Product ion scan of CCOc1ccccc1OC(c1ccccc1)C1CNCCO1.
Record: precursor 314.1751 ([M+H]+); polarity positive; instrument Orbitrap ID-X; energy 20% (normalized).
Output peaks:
+++ [over 30%]: 176.1073 | ++ [5 to 30%]: 91.0541 | + [up to 5%]: 56.0493; 85.0520; 158.0966
